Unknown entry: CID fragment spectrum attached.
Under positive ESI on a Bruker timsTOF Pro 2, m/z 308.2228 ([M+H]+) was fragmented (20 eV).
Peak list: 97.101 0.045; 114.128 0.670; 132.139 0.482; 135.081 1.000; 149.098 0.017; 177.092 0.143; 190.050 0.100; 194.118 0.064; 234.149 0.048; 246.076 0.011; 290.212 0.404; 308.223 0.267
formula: C18H29NO3
groups: amide, alcohol, methoxy, benzene ring
smiles: CCC(NC(=O)CC(C)c1ccccc1OC)C(O)C(C)C
